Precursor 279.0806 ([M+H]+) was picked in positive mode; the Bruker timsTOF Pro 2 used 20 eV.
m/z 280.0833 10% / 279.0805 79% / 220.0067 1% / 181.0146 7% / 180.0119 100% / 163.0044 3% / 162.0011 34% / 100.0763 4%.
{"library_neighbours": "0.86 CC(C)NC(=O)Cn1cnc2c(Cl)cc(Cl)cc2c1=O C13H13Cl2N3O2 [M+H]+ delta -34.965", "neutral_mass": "278.0725", "candidate_formulas": "C7H13F3N2O6 (+2.7 ppm), C13H14N2O3S (+2.9 ppm), C6H14F3N4O3P (-8.0 ppm), C15H15ClO3 (+8.5 ppm); 42 CHNOPSFCl formulas within 10 ppm", "formula": "C13H14N2O3S", "fragments": "180.0119 C8H6NO2S+, 162.0011 C8H4NOS+, 100.0763 C5H10NO+", "smiles": "CC(C)NC(=O)COC(=O)c1cnc2ccsc2c1"}
